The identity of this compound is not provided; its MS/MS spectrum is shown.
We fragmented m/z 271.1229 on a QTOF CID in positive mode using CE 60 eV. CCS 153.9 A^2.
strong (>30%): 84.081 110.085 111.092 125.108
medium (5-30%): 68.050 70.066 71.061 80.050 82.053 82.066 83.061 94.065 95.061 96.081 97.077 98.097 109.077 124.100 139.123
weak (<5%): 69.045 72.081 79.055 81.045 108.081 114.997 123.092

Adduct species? [M+H]+. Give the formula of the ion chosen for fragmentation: C11H19N4O2S+. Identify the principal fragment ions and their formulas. 125.108 C7H13N2+; 111.092 C6H11N2+; 110.085 C6H10N2+; 84.081 C5H10N+; 82.066 C5H8N+. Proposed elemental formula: C11H18N4O2S. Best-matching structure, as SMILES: CC1CN(C2CC2)CCN1S(=O)(=O)c1ncc[nH]1.
